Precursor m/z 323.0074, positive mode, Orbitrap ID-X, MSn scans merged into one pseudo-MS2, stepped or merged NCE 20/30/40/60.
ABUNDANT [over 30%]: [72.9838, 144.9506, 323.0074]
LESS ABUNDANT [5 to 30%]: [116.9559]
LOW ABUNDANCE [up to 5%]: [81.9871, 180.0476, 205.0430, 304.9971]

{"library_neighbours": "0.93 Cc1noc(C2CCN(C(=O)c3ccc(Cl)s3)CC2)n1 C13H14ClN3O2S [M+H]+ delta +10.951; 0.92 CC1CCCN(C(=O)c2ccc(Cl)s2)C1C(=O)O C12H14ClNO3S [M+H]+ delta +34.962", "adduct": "[M+H]+", "neutral_mass": "322.0001", "formula": "C14H11ClN2OS2", "fragments": "304.9971 C14H10ClN2S2+, 144.9506 C5H2ClOS+, 116.9559 C4H2ClS+, 81.9871 C4H2S+", "smiles": "n1c(NC(=O)c2ccc(Cl)s2)sc2cccc(CC)c12"}
